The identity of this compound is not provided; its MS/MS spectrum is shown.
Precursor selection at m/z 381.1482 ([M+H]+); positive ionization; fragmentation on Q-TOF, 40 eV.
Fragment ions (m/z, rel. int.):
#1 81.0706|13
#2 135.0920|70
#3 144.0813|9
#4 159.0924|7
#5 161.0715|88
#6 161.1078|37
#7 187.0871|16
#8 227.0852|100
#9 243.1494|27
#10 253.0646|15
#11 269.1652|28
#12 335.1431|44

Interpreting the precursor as [M+H]+ gives M = 381.1482 - 1.0073, i.e. 380.1409 Da.
Mass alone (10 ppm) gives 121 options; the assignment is C18H24N2O5S, error +0.9 ppm, RDBE 8.
Major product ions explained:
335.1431 C17H23N2O3S+, loss of formic acid (or H2O + CO) (CH2O2)
269.1652 C17H21N2O+, loss of CH4O4S
243.1494 C15H19N2O+, loss of C3H6O4S
187.0871 C11H11N2O+, loss of C7H14O4S
161.1078 C10H13N2+, loss of C8H12O5S
161.0715 C9H9N2O+, loss of C9H16O4S
135.0920 C8H11N2+, loss of C10H14O5S
Annotated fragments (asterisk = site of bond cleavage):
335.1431 *C1CCCC(C(=O)Nc2ccc(C)c(N3CCCS3(=O)=O)c2)C1
Spectrum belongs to 3-{[3-(1,1-dioxo-1lambda6,2-thiazolidin-2-yl)-4-methylphenyl]carbamoyl}cyclohexane-1-carboxylic acid (C18H24N2O5S); structure given as Cc1ccc(NC(=O)C2CCCC(C(=O)O)C2)cc1N1CCCS1(=O)=O.
